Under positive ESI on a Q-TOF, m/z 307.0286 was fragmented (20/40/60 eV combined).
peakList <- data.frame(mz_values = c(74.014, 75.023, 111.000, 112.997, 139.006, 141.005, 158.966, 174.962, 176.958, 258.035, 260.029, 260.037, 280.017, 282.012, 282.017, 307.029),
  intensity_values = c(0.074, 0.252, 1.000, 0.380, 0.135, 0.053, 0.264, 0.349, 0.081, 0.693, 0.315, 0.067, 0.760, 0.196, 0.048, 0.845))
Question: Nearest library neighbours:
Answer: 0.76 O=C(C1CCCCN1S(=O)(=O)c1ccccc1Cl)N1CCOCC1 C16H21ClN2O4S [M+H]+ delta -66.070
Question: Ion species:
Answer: [M+Na]+
Question: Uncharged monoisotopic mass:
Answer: 284.0386
Question: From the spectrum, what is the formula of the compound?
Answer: C12H13ClN2O2S
Question: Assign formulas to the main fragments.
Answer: 280.017 C11H12ClNNaO2S+, 258.035 C11H13ClNO2S+, 174.962 C6H4ClO2S+, 158.966 C6H4ClOS+, 111.000 C6H4Cl+, 75.023 C6H3+, 74.014 C6H2+
Question: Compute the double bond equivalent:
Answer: 7
Question: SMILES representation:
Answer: CN(C1(C#N)CCC1)S(=O)(=O)c1ccccc1Cl
